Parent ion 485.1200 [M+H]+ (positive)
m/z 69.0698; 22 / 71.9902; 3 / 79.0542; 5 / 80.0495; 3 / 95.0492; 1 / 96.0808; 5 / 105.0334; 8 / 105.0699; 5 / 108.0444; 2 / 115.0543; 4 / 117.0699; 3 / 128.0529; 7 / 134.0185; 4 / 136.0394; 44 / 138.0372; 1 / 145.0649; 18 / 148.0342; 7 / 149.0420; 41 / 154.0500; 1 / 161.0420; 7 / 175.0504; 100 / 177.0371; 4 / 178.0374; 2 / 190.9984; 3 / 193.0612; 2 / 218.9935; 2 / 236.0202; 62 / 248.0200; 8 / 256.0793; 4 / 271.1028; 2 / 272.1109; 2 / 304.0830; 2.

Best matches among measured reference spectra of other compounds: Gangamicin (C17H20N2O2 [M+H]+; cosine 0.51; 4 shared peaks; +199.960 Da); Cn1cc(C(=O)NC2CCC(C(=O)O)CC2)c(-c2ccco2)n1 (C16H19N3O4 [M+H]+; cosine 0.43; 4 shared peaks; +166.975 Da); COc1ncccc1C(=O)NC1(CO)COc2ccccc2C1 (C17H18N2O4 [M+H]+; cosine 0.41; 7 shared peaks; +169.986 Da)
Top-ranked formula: C24H24N2O5S2
What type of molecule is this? Benzene and substituted derivatives / Benzoic acids and derivatives
Resolved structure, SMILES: Cc1ccc(C=C2SC(=S)N(CCCCCC(=O)Nc3ccc(C(=O)O)c(O)c3)C2=O)cc1
Instrument: Orbitrap ID-X
CE: NCE 60%
